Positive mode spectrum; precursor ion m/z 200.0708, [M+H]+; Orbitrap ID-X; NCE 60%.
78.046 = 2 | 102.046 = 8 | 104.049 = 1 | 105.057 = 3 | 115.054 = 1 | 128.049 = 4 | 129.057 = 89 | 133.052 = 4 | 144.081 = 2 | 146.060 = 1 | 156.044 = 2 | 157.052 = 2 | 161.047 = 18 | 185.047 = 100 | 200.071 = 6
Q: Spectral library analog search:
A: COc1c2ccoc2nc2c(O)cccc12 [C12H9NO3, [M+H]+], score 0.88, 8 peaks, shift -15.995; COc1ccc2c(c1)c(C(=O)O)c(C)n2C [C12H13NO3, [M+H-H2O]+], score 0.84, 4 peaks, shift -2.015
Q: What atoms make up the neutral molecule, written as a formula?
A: C12H9NO2
Q: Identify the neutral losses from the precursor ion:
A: CH3 (a methyl radical) to 185.047
Q: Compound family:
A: Quinolines and derivatives / Furanoquinolines
Q: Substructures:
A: methoxy; benzene ring; pyridine; furan
Q: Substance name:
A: Dictamnine
Q: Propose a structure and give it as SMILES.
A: COc1c2ccccc2nc2occc12
Q: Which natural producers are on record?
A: Dictamnus dasycarpus, Ruta graveolens, Dictamnus albus, Zanthoxylum simulans, among others
